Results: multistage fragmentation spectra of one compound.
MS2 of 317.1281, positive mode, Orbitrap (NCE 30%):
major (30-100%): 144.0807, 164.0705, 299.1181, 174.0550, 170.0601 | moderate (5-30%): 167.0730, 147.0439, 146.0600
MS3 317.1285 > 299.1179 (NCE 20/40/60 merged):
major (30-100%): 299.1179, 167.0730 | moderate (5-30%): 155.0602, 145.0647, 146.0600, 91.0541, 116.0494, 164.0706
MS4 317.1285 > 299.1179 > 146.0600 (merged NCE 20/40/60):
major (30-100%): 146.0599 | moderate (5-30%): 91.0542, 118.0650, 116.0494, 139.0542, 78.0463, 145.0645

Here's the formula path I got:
C20H17N2O2+ -(H2O)-> C20H15N2O+ -(C11H7N)-> C9H8NO+
Adduct	[M+H]+
Formula	C20H16N2O2
Smiles	Cc1ccc2onc(CC(=O)Nc3ccc4ccccc4c3)c2c1
